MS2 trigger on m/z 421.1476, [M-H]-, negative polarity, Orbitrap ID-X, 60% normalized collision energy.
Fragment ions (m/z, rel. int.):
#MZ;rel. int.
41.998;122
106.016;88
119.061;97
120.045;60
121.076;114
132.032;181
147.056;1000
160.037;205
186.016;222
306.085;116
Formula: C20H21F3N4O3
Groups: amide, benzene ring, morpholine, pyrazole, trifluoromethyl
Smiles: O=C(Cn1nc(C(=O)N2CCOCC2)cc1C1CC1)Nc1cccc(C(F)(F)F)c1
